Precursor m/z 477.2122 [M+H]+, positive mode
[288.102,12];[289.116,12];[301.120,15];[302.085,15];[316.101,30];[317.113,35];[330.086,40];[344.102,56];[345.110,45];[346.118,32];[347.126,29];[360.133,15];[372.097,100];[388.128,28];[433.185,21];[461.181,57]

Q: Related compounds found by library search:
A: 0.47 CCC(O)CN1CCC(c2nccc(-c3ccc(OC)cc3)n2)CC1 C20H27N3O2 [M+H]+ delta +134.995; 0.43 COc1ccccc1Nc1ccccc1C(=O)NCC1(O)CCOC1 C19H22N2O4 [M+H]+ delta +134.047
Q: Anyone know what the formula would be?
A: C26H28N4O5
Q: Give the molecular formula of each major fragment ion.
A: 461.181 C25H25N4O5+; 433.185 C24H25N4O4+; 388.128 C22H18N3O4+; 372.097 C21H14N3O4+; 360.133 C21H18N3O3+; 346.118 C20H16N3O3+; 344.102 C20H14N3O3+
Q: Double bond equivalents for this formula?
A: 15
Q: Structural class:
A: Phenylpyridines
Q: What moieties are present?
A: amide; methoxy; benzene ring; pyridine; pyrazole
Q: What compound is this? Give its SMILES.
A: c1(OC)ccc(-c2[nH]nc3nc(-c4ccc(OC)c(OC)c4)cc(C(=O)NCCCOC)c23)cc1
Q: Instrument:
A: Orbitrap ID-X
Q: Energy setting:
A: NCE 60%
